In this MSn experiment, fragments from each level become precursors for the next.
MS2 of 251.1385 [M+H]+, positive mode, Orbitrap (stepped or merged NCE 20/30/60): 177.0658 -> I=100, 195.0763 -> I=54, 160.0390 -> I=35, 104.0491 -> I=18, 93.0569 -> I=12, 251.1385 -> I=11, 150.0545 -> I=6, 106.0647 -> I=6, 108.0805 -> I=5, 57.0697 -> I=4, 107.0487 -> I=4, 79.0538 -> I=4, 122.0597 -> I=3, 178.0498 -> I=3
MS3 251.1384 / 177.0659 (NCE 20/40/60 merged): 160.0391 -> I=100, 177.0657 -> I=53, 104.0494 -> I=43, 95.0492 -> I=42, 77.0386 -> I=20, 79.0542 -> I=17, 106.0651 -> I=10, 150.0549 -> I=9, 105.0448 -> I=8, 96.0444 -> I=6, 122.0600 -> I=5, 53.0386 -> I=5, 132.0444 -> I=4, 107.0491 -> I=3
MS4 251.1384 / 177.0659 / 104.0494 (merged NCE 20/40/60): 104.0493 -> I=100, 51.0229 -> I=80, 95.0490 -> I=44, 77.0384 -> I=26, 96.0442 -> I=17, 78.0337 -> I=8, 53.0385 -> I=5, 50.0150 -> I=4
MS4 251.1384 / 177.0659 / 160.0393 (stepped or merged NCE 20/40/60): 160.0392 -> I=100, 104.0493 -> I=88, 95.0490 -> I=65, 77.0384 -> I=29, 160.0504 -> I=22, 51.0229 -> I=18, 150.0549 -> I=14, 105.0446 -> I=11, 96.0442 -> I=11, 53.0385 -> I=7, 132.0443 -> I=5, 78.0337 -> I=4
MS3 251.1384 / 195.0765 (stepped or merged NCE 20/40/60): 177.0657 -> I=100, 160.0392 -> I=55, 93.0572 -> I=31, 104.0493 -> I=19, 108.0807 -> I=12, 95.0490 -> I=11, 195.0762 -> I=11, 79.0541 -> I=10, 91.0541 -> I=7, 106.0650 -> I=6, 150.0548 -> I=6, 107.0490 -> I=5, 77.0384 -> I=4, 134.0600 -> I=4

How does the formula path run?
C13H19N2O3+, minus C4H10O gives C9H9N2O2+, minus C2H3NO2 gives C7H6N+
C13H19N2O3+, minus C4H10O gives C9H9N2O2+, minus H3N gives C9H6NO2+
C13H19N2O3+, minus C4H8 gives C9H11N2O3+
Q: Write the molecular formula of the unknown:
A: C13H18N2O3
Q: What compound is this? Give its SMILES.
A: Cc1ccc(C(=O)O)cc1NC(=O)NC(C)(C)C
